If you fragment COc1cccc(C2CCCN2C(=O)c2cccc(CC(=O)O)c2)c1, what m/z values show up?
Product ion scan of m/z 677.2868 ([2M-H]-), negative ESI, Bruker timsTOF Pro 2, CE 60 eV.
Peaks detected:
'133.0655','41'
'134.0638','5'
'172.0763','6'
'174.0922','5'
'202.0876','28'
'262.1245','17'
'266.1191','15'
'294.1508','100'
Ion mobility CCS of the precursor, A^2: 248.6
